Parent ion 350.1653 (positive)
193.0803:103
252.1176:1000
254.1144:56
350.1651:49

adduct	[M+H]+
neutral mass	349.1572
candidate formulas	C16H23N5O2S (+2.2 ppm), C14H28N3O3PS (-2.5 ppm), C11H24ClN9S (+4.7 ppm), C8H19F4N9O2 (-5.0 ppm), C13H27N5O2S2 (-7.4 ppm); 53 CHNOPSFCl formulas within 10 ppm
formula	C16H23N5O2S
fragments	252.1176 C12H18N3OS+; 193.0803 C10H13N2S+
smiles	C1N(C(C)c2nc(CC)no2)CCC1(NC(C)=O)c1nc(C)cs1
name	N-{1-[1-(3-ethyl-1,2,4-oxadiazol-5-yl)ethyl]-3-(4-methyl-1,3-thiazol-2-yl)pyrrolidin-3-yl}acetamide
instrument	Bruker timsTOF Pro 2
collision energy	20 eV
ccs	182.8
